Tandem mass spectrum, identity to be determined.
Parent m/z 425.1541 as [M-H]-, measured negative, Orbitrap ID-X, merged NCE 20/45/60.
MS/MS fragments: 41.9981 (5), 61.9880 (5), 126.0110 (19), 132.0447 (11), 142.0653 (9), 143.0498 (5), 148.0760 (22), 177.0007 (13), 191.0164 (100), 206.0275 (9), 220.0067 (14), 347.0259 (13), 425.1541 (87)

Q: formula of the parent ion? C23H25N2O4S-. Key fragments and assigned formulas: 191.0164 C10H7O2S-; 148.0760 C9H10NO-; 132.0447 C8H6NO-. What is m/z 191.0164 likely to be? C10H7O2S-. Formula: C23H26N2O4S. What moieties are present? methoxy, tertiary amine, sulfonamide, benzene ring, morpholine. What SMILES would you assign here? COc1cccc(C(CNS(=O)(=O)c2cccc3ccccc23)N2CCOCC2)c1.
